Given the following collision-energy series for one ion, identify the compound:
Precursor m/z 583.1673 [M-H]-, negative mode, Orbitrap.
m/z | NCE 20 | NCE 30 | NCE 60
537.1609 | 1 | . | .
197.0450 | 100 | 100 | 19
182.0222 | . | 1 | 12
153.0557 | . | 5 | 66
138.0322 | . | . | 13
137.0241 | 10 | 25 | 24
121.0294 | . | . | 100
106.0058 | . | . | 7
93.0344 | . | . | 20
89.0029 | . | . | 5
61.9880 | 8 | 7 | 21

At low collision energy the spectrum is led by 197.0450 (C9H9O5-); at high energy, 121.0294 (C7H5O2-) takes over.
Q: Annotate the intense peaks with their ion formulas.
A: 197.0450 C9H9O5-, 182.0222 C8H6O5-, 153.0557 C8H9O3-, 138.0322 C7H6O3-, 137.0241 C7H5O3-, 121.0294 C7H5O2-, 93.0344 C6H5O-
Q: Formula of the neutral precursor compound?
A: C26H32O15
Q: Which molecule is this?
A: Seguinoside F
Q: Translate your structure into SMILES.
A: COc1cc(C(=O)OCC2(O)COC(OC3C(Oc4ccc(O)cc4)OC(CO)C(O)C3O)C2O)cc(OC)c1O
